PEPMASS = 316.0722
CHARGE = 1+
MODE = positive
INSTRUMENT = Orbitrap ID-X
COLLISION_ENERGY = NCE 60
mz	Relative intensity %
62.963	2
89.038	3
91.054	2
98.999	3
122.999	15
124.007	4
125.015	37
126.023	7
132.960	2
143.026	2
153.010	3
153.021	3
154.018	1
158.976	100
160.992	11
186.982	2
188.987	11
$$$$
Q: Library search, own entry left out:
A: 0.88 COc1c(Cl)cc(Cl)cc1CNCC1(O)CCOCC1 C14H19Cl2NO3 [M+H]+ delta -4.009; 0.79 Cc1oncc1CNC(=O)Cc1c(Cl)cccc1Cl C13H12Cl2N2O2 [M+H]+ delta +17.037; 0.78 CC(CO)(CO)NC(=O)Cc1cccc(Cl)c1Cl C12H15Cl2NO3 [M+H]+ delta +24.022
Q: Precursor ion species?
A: [M+H]+
Q: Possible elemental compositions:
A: C12H15Cl2N5O (-1.4 ppm), C10H10F5N3O3 (+2.2 ppm), C8H15F2N5O2S2 (+4.4 ppm), C8H16ClFN5O3P (-4.5 ppm); 33 CHNOPSFCl formulas within 5 ppm
Q: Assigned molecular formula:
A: C12H15Cl2N5O
Q: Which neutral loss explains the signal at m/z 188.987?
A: C4H9N5
Q: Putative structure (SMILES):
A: CCCn1nnc(NCc2cc(Cl)cc(Cl)c2OC)n1
